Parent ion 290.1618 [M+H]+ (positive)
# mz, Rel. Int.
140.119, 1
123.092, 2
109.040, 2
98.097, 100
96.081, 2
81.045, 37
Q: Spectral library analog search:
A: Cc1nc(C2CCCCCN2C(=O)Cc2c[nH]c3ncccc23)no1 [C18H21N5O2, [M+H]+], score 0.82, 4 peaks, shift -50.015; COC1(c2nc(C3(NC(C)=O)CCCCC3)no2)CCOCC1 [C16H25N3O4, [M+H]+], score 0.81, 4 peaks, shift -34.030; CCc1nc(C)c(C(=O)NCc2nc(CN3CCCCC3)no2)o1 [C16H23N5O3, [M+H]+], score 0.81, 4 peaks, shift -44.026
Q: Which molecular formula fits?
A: C14H19N5O2
Q: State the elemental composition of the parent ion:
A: C14H20N5O2+
Q: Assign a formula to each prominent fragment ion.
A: 98.097 C6H12N+, 81.045 C4H5N2+
Q: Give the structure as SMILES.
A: Cc1nc(C2CCCCCN2C(=O)Cc2ccn[nH]2)no1
Q: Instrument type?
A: Bruker timsTOF Pro 2
Q: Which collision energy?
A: 40 eV
Q: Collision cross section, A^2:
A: 167.3
